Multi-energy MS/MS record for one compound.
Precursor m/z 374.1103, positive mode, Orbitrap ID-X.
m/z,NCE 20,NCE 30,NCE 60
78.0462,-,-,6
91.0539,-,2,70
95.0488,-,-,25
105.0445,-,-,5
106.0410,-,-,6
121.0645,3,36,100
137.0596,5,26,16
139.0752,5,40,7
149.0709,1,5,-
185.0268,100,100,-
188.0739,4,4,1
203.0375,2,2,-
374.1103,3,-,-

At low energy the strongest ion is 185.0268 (C8H9O3S+), but at high energy 121.0645 (C8H9O+) outgrows it.
- Adduct: [M+H]+
- Key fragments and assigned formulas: 185.0268 C8H9O3S+; 121.0645 C8H9O+; 91.0539 C7H7+
- What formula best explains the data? C16H23NO5S2
- Annotated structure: COc1ccc(S(=O)(=O)N2CCCC3(CCS(=O)(=O)C3)C2)c(C)c1
